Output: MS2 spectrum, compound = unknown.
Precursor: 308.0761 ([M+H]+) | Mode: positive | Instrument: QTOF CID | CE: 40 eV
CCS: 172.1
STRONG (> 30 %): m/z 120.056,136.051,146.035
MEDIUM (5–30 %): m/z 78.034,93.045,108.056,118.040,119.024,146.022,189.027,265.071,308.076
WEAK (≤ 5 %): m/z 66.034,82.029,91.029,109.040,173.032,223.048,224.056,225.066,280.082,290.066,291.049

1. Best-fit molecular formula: C13H8F3N5O
2. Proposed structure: O=C(Nc1cc(C(F)(F)F)ccn1)c1ccc2nncn2c1
